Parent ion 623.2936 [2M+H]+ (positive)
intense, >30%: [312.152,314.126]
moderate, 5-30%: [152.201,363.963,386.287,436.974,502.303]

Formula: C15H19F2N3O2
Precursor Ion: C30H39F4N6O4+
Instrument: Bruker timsTOF Pro 2
Collision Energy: 40 eV
Ccs: 244.1
